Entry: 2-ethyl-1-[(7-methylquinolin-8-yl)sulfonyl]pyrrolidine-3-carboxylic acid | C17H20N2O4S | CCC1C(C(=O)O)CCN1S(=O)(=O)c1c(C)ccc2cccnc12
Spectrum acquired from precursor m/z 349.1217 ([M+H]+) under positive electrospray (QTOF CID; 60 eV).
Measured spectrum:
**small** 86.061 [C4H8NO+] 89.039 [C7H5+] 140.050 [C10H6N+] 160.022 [C9H6NS+]
**medium** 114.053 116.051 130.065 [C9H8N+] 158.060
**large** 115.055 141.058 142.065 [C10H8N+]
Ion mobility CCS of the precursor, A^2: 172.6
